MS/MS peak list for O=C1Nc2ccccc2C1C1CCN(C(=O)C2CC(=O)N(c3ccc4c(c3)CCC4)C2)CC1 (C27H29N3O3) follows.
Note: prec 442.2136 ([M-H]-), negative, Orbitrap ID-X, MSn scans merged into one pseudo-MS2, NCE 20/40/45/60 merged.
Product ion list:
strong (>30%): 131.0377 [C8H5NO-] 132.0455 [C8H6NO-] 158.0611 [C10H8NO-] 186.0926 [C12H12NO-] 215.1189 [C13H15N2O-]
medium (5-30%): 41.9984 [CNO-] 98.0248 [C4H4NO2-] 130.0663 [C9H8N-] 132.0819 [C9H10N-] 171.0692 [C11H9NO-] 442.2137 [C27H28N3O3-]
weak (<5%): 70.0298 [C3H4NO-] 115.0555 [C9H7-] 116.0507 [C8H6N-] 129.0585 [C9H7N-] 156.0456 [C10H6NO-] 157.0533 [C10H7NO-] 283.1455 [C17H19N2O2-]
